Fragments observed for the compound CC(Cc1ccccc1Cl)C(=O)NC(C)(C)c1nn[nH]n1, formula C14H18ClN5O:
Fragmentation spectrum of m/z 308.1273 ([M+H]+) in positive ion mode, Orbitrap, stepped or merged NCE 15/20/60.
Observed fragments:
m=58.0650 h=5 [C3H8N+]; m=83.0601 h=5; m=109.0758 h=3; m=111.0662 h=12 [C4H7N4+]; m=125.0150 h=100 [C7H6Cl+]; m=128.0928 h=47 [C4H10N5+]; m=153.0463 h=46 [C9H10Cl+]; m=181.0413 h=3 [C10H10ClO+]; m=198.0679 h=6 [C10H13ClNO+]; m=308.1273 h=10 [C14H19ClN5O+]
